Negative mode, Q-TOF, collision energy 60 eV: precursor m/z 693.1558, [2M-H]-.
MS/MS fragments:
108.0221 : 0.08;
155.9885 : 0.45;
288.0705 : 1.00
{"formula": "C17H17NO5S", "smiles": "OC(=O)COc1ccc(S(=O)(=O)N2CCc3c(C)cccc32)cc1"}
